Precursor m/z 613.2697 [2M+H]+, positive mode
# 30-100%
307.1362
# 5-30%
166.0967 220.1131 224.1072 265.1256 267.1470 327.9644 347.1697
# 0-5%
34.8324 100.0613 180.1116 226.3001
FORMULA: C12H17F3N4O2
SMILES: Cc1nc(C(=O)N2CC(C)N(CC(F)(F)F)C(C)C2)no1
NAME: (2R,6S)-2,6-dimethyl-4-(5-methyl-1,2,4-oxadiazole-3-carbonyl)-1-(2,2,2-trifluoroethyl)piperazine
INSTRUMENT: Bruker timsTOF Pro 2
COLLISION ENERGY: 40 eV
CCS: 231.8
